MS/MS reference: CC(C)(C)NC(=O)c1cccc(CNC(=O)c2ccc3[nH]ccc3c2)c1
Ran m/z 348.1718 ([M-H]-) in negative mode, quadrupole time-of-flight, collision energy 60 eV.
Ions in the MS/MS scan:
major [> 30 %]: m/z 115.0430 [C8H5N-] / 116.0506 [C8H6N-]
moderate [5–30 %]: m/z 141.0458 [C9H5N2-]
minor [≤ 5 %]: m/z 114.0348 [C8H4N-]
